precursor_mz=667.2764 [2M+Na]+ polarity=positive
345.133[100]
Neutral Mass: 322.1430
Formula: C18H18N4O2
Fragments: 345.133 C18H18N4NaO2+
Instrument: Bruker timsTOF Pro 2
Collision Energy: 40 eV
Ccs: 257.9
